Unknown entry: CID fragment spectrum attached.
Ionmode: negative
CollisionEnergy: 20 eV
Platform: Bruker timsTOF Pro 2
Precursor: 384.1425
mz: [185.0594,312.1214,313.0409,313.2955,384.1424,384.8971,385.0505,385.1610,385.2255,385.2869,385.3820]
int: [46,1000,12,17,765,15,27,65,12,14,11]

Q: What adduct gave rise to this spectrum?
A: [M-H]-
Q: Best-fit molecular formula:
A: C19H22F3NO4
Q: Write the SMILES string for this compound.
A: O=C(O)CCN(C(=O)C1CC1c1cccc(C(F)(F)F)c1)C1CCOCC1
